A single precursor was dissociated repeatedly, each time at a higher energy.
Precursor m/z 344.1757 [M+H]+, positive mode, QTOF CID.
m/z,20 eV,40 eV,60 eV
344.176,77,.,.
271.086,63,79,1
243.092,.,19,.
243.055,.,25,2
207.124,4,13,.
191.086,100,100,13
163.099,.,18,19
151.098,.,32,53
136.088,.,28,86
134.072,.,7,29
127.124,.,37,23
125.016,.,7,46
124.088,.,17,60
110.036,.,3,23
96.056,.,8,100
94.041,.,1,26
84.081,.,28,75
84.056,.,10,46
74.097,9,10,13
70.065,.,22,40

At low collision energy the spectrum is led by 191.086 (C7H15N2O2S+); at high energy, 96.056 (C4H6N3+) takes over.
Identify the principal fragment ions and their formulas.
271.086 C10H15N4O3S+, 243.092 C9H15N4O2S+, 243.055 C8H11N4O3S+, 207.124 C10H15N4O+, 191.086 C7H15N2O2S+, 163.099 C8H11N4+, 151.098 C7H11N4+, 136.088 C7H10N3+
Provide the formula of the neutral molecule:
C14H25N5O3S
What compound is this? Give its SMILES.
CCN(CC)S(=O)(=O)NC1CCCN(c2ccnn2CC)C1=O
